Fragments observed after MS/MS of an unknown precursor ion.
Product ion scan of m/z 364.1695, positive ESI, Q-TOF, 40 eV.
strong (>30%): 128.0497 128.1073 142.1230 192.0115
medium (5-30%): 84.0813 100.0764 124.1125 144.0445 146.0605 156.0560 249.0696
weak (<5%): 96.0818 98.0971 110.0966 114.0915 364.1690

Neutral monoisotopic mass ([M+H]+): 364.1695 - 1.0073 = 363.1622 Da
Filtering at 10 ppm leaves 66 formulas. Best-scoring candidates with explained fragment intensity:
C26H21NO -0.2 ppm, 76%
C16H19F2N7O +0.9 ppm, 87%
C18H25N3O3S +1.5 ppm, 96%
C23H22FNO2 -3.4 ppm, 76%
C20H26ClNO3 +5.8 ppm, 76%
Fragment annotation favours C18H25N3O3S, with a +1.5 ppm error and RDBE of 8.
Here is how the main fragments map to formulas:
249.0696 C12H13N2O2S+, loss of C6H13NO
192.0115 C9H6NO2S+, loss of C9H20N2O
142.1230 C8H16NO+, loss of C10H10N2O2S
128.1073 C7H14NO+, loss of C11H12N2O2S
128.0497 C9H6N+, loss of C9H20N2O3S
124.1125 C8H14N+, loss of C10H12N2O3S
84.0813 C5H10N+, loss of C13H16N2O3S
Substructure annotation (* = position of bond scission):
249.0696 *CCN(C)S(=O)(=O)c1cccc2cnccc12
192.0115 *S(=O)(=O)c1cccc2cnccc12
142.1230 *CCN1CC(C)OC(C)C1
128.1073 *CN1CC(C)OC(C)C1
The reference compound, CC1CN(CCN(C)S(=O)(=O)c2cccc3cnccc23)CC(C)O1, has the formula C18H25N3O3S.
